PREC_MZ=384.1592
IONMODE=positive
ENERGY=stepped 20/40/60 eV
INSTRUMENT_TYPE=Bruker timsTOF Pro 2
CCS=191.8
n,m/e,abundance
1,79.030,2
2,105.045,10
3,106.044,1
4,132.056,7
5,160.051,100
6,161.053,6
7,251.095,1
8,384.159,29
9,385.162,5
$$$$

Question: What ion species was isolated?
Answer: [M+H]+
Question: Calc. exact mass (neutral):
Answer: 383.1513
Question: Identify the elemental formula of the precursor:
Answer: C20H23ClN5O+
Question: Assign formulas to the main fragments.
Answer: 160.051 C8H6N3O+, 132.056 C7H6N3+, 105.045 C6H5N2+
Question: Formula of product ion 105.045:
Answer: C6H5N2+
Question: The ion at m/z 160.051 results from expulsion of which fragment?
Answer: C12H17ClN2
Question: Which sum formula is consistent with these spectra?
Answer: C20H22ClN5O
Question: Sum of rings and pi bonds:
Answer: 12
Question: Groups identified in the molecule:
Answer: amide, aniline nitrogen, benzene ring, pyrrolidine, pyrazole, pyrimidine, aryl chloride
Question: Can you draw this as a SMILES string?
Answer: Cc1ccc(Cl)cc1N1CCC(CNC(=O)c2c(C)nn3cccnc23)C1
